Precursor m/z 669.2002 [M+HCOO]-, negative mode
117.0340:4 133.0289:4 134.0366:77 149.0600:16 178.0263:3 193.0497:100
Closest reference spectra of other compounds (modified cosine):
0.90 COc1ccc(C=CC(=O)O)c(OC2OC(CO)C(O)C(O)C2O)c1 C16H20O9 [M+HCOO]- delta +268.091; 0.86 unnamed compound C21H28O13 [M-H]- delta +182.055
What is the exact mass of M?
624.2054
Empirical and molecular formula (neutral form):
C29H36O15
What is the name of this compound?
Bletilloside A
Elucidated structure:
COc1cc(C=CC(=O)OCc2ccc(OC3OC(CO)C(O)C(O)C3O)cc2)ccc1OC1OC(CO)C(O)C(O)C1O
Instrument:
Orbitrap ID-X
CE:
60% (normalized)
